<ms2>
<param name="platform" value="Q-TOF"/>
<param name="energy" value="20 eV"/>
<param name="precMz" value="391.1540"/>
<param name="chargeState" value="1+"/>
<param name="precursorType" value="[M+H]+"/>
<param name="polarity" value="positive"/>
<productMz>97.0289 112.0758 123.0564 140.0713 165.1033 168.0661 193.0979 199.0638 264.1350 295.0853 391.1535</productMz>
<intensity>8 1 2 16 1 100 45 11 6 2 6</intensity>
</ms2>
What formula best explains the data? C19H23ClN4O3. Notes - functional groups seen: amide, benzene ring, pyrazole, aryl chloride. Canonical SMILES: Cc1c(C2OCCC2C(=O)N(C)CC(=O)Nc2cccc(Cl)c2)cnn1C. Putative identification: N-(3-chlorophenyl)-2-{1-[(2S,3S)-2-(1,5-dimethyl-1H-pyrazol-4-yl)oxolan-3-yl]-N-methylformamido}acetamide.
